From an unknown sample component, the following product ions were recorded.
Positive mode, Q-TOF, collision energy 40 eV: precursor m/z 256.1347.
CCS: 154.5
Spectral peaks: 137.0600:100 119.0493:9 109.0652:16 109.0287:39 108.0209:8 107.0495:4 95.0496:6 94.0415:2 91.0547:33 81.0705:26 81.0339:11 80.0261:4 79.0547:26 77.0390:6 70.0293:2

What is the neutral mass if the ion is [M+H]+? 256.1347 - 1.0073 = 255.1274 Da.
Q: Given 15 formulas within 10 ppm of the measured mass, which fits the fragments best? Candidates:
C13H18FNO3 +1.4 ppm, 100%
C9H17N7S +3.2 ppm, 84%
C16H17NO2 +5.9 ppm, 100%
C13H21NO2S -7.4 ppm, 100%
C11H18ClN5 +9.2 ppm, 100%
C13H18FNO3 and C16H17NO2 tie on the fragments. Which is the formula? C13H18FNO3 (+1.4 ppm, RDBE 5).
Main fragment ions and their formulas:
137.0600 C8H9O2+, loss of C5H10FNO
109.0652 C7H9O+, loss of C6H10FNO2
109.0287 C6H5O2+, loss of C7H14FNO
91.0547 C7H7+, loss of C6H12FNO3
81.0705 C6H9+, loss of C7H10FNO3
81.0339 C5H5O+, loss of C8H14FNO2
79.0547 C6H7+, loss of C7H12FNO3
Cleavage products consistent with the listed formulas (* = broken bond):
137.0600 *C(=O)c1ccoc1CCC
109.0652 *c1ccoc1CCC
109.0287 *Cc1occc1C(*)=O
81.0339 *Cc1occc1*
The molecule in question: 2-(fluoromethyl)-4-(2-propylfuran-3-carbonyl)morpholine (C13H18FNO3), SMILES CCCc1occc1C(=O)N1CCOC(CF)C1.
